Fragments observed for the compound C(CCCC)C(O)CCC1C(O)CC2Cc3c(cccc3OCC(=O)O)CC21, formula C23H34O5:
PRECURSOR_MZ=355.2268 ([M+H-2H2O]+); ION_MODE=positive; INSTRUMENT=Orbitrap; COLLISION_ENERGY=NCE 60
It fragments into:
m/e,int [%]
67.0541,100
145.0648,94
95.0854,88
81.0698,57
157.0645,44
